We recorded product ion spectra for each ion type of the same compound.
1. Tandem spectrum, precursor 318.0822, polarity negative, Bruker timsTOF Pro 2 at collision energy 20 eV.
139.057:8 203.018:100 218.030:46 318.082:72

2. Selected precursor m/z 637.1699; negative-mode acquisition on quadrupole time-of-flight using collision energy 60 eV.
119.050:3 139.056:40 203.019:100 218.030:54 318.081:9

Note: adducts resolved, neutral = 319.0895 from 318.0822 as [M-H]-; 319.0886 from 637.1699 as [2M-H]-.
What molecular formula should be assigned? C13H18FNO5S. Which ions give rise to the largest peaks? from the [2M-H]- precursor, 318.081 C13H17FNO5S-, 218.030 C8H9FNO3S-, 203.019 C8H8FO3S-, 139.056 C8H8FO-. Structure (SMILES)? COc1ccc(S(=O)(=O)NC(C(=O)O)C(C)C)c(C)c1F.
